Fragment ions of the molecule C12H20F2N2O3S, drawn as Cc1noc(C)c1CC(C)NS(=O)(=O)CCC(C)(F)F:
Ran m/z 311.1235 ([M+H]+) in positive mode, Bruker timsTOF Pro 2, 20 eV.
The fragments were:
96.0812 7 C6H10N+
138.0922 100
155.1185 4 C8H15N2O+
291.1177 11 C12H20FN2O3S+
311.1240 91 C12H21F2N2O3S+
Ion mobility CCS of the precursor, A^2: 163.4
